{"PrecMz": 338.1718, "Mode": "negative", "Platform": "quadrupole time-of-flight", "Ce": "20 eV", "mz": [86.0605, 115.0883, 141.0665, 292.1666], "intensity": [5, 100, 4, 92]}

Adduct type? [M+HCOO]-
State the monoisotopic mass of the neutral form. 293.1739
Which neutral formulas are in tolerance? C15H23N3O3 (-1.2 ppm), C8H20FN9O2 (+4.1 ppm), C15H26ClF2N (+4.8 ppm), C13H22F3N3O (+7.2 ppm), C11H27N5S2 (+9.6 ppm); 14 CHNOPSFCl formulas within 10 ppm
From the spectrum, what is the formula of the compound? C15H23N3O3
SMILES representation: COCc1ccc(CNC(=O)NCC(C)(C)C(N)=O)cc1
